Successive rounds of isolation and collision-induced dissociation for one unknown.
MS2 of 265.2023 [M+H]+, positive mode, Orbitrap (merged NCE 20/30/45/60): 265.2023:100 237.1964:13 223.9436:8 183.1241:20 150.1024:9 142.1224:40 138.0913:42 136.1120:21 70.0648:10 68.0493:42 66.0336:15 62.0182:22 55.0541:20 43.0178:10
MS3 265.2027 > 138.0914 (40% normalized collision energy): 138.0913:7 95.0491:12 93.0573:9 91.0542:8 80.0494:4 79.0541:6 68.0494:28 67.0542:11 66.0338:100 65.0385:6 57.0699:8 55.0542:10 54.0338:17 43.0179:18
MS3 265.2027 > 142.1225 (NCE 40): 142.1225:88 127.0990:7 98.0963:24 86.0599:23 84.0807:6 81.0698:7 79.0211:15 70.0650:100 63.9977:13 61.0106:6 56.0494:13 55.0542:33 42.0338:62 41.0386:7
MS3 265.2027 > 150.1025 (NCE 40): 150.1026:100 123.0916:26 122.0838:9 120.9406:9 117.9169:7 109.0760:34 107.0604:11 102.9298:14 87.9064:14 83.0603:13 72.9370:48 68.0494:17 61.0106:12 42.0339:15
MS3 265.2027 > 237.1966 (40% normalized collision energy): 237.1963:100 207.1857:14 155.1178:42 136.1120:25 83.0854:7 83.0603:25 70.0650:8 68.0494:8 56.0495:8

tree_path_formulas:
C14H25N4O+ -(C6H13NO)-> C8H12N3+
C14H25N4O+ -(N2)-> C14H25N2O+
Neutral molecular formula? C14H24N4O
2D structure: CC1(Cn2cc(CNC3CCCCC3)nn2)COC1
